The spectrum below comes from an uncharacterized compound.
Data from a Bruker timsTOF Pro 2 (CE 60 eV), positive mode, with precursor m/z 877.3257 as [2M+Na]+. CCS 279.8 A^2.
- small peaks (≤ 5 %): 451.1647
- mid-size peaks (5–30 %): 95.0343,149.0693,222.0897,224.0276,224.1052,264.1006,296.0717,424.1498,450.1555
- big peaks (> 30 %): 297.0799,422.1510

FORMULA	C21H25N5O3S
SMILES	COc1ccc2cc(CN(C)C(=O)CSc3nnnn3CC3CCCO3)ccc2c1
